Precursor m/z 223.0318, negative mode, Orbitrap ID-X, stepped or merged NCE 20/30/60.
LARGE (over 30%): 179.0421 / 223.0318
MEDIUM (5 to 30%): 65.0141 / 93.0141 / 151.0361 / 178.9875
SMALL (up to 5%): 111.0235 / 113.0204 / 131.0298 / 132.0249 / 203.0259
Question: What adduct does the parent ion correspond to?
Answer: [M-H]-
Question: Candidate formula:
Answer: C10H6F2N2O2
Question: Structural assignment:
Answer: O=C(O)c1cn[nH]c1-c1c(F)cccc1F
